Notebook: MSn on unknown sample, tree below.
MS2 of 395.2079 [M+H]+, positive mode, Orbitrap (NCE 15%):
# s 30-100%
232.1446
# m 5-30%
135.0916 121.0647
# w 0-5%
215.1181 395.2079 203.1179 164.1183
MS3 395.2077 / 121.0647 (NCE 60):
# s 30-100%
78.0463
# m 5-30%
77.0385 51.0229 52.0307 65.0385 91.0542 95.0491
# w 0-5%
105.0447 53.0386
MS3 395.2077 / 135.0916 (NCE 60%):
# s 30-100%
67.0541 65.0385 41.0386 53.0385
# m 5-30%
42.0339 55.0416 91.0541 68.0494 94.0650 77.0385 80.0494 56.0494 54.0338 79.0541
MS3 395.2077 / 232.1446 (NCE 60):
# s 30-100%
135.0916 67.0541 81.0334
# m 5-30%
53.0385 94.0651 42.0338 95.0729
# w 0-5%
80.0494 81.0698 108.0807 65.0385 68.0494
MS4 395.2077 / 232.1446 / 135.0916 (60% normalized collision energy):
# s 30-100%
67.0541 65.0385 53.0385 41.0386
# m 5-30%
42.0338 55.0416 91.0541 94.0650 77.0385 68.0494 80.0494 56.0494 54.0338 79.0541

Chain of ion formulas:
C22H27N4O3+, minus C14H18N4O2 gives C8H9O+
C22H27N4O3+, minus C14H16N2O3 gives C8H11N2+
C22H27N4O3+, minus C9H9NO2 gives C13H18N3O+, minus C5H7NO gives C8H11N2+
Empirical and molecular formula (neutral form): C22H26N4O3. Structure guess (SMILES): c1cc(CNC(=O)N(Cc2ccco2)Cc2nn(C)c3c2CCC3)ccc1OC.
